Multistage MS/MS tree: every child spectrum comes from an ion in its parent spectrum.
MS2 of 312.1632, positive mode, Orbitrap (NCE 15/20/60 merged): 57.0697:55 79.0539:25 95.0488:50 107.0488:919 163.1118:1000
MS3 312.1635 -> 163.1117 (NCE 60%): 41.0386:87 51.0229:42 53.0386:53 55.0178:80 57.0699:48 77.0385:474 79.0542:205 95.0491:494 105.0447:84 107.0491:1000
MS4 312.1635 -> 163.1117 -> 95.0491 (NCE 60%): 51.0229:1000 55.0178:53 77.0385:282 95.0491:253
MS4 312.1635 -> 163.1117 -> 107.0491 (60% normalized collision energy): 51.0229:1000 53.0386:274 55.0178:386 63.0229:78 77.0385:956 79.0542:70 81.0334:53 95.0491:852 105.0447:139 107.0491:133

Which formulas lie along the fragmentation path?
C16H26NO3S+ -(C5H11NO2S)-> C11H15O+ -(C5H8)-> C6H7O+
C16H26NO3S+ -(C5H11NO2S)-> C11H15O+ -(C4H8)-> C7H7O+
1. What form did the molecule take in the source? [M+H]+
2. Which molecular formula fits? C16H25NO3S
3. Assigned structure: CCCCOc1ccc(CNC2(C)CCS(=O)(=O)C2)cc1
